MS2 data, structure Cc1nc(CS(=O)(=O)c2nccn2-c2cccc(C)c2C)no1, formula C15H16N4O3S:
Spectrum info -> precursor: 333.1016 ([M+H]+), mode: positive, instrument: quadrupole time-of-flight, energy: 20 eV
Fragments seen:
+++ > 30 %	237.070,333.102
++ 5–30 %	219.059,173.108,239.067
+ ≤ 5 %	269.140,291.091,189.049,221.059
